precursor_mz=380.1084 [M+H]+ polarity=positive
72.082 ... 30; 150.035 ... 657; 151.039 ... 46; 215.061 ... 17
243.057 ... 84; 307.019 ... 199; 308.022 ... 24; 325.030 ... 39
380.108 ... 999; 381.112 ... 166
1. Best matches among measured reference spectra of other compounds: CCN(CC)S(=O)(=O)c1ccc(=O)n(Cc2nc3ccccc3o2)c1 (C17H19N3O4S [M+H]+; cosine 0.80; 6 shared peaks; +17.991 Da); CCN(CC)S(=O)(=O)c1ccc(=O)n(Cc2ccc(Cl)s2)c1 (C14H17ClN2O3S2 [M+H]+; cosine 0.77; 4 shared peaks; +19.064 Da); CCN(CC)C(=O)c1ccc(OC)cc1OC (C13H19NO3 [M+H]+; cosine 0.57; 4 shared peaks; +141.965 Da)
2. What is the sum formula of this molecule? C17H18FN3O4S
3. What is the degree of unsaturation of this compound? 10
4. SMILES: CCN(CC)S(=O)(=O)c1ccc(=O)n(Cc2nc3cc(F)ccc3o2)c1
5. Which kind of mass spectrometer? Bruker timsTOF Pro 2
6. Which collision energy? 20 eV
7. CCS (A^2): 190.3
